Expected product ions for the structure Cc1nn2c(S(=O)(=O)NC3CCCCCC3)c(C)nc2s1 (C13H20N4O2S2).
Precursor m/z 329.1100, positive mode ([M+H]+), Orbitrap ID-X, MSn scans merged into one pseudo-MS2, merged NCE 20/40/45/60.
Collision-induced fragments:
strong (30-100%): 233.0162 [C6H9N4O2S2+]; 329.1102 [C13H21N4O2S2+]
medium (5-30%): 42.0338 [C2H4N+]; 59.9901 [CH2NS+]; 63.9850 [H2NOS+]; 69.0445; 83.9901; 111.0010; 128.0275; 153.0354 [C6H7N3S+]
weak (0-5%): 57.9871; 70.9823 [C2HNS+]
